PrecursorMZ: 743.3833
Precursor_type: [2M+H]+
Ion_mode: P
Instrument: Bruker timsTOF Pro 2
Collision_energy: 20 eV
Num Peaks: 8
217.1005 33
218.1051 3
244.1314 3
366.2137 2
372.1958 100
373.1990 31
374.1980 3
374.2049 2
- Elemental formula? C25H25NO2
- Can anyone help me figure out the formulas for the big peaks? 372.1958 C25H26NO2+; 217.1005 C17H13+
- In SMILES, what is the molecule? O=C(NC(c1ccccc1)c1cccc2ccccc12)C1CC12CCOCC2
